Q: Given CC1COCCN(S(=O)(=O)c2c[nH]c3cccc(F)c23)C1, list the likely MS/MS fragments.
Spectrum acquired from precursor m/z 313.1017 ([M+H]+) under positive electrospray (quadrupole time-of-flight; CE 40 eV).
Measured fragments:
5 to 30%: 116.1076 [C6H14NO+],134.0411 [C8H5FN+],136.0071 [C3H6NO3S+],198.0032 [C8H5FNO2S+]
over 30%: 150.0357
